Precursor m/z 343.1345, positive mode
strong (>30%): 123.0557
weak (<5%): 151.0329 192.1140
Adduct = [M+H]+
Candidate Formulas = C16H18N6OS (+2.8 ppm), C12H26N2O5S2 (-3.2 ppm), C15H19F5O3 (+5.2 ppm); 73 CHNOPSFCl formulas within 10 ppm
Formula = C16H18N6OS
Rdbe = 11
Smiles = Cc1c(C(=O)N2CCN(c3ncnc4sccc34)CC2)cnn1C
Instrument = Bruker timsTOF Pro 2
Collision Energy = 60 eV
Ccs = 183.6
